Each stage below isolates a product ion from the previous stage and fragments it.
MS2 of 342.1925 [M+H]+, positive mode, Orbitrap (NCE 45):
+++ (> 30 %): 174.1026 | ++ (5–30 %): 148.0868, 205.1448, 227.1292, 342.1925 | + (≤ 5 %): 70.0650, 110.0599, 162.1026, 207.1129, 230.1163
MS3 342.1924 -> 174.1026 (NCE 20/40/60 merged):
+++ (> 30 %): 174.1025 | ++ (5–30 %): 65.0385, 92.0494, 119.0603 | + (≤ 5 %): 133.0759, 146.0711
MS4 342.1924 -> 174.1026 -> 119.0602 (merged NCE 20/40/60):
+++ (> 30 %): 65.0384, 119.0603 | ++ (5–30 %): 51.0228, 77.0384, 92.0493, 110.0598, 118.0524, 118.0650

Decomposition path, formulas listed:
C18H24N5O2+ -(C8H12N2O2)-> C10H12N3+ -(C3H5N)-> C7H7N2+
formula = C18H23N5O2
smiles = Cc1noc(C)c1CC(=O)N(C)C1CN(c2cc3c(nn2)CCC3)C1
